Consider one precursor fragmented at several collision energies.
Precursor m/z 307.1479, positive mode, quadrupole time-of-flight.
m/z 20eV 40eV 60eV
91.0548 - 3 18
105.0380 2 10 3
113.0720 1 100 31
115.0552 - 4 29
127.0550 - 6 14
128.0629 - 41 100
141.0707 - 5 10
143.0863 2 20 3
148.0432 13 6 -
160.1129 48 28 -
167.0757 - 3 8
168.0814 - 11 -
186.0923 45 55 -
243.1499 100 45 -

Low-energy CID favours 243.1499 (C15H19N2O+), whereas high-energy CID favours 128.0629 (C10H8+).
ADDUCT: [M+H]+
FRAGMENTS: 243.1499 C15H19N2O+, 186.0923 C12H12NO+, 168.0814 C12H10N+, 160.1129 C11H14N+, 148.0432 C5H10NO2S+, 143.0863 C11H11+, 141.0707 C11H9+, 128.0629 C10H8+
FORMULA: C16H22N2O2S
SMILES: c1ccccc1C1=CCCN(C(=O)NC(C)CS(C)=O)C1
